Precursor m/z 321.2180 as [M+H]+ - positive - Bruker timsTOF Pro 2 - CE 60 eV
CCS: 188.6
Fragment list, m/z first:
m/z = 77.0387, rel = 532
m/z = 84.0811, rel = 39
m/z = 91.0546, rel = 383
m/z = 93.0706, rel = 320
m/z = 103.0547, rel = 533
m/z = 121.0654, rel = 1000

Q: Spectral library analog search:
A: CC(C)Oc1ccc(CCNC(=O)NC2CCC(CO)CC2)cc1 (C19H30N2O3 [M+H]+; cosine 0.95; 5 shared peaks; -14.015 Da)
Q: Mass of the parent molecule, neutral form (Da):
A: 320.2100
Q: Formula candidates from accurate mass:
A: C18H28N2O3 (+2.3 ppm), C17H33ClO3 (-3.4 ppm), C15H32N2O3S (-8.2 ppm); 15 CHNOPSFCl formulas within 10 ppm
Q: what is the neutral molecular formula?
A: C18H28N2O3
Q: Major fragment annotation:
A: 121.0654 C8H9O+, 103.0547 C8H7+, 77.0387 C6H5+
Q: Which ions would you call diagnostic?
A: 91.0546 = benzyl/tropylium, 77.0387 = phenyl
Q: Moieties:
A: alcohol; urea; benzene ring; pyrrolidine
Q: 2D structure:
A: CC(C)COc1ccc(C(C)NC(=O)N2CCC(CO)C2)cc1
